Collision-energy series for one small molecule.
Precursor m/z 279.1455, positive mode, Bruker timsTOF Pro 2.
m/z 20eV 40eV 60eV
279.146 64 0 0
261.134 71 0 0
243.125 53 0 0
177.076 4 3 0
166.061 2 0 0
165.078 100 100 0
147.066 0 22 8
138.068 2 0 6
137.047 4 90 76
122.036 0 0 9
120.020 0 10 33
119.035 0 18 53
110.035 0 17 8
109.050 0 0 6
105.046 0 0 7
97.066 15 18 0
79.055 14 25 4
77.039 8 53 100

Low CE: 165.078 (C7H9N4O+) most intense. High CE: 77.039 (C6H5+) most intense.
What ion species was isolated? [M+H]+
Top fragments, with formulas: 261.134 C13H17N4O2+, 243.125 C13H15N4O+, 165.078 C7H9N4O+, 147.066 C7H7N4+, 137.047 C5H5N4O+, 120.020 C5H2N3O+, 119.035 C5H3N4+, 97.066 C6H9O+
Determine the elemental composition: C13H18N4O3
SMILES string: CCn1ncc2c(=O)n(CC(O)C3(O)CCC3)cnc21
Which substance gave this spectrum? 1-ethyl-5-[2-hydroxy-2-(1-hydroxycyclobutyl)ethyl]-1H,4H,5H-pyrazolo[3,4-d]pyrimidin-4-one
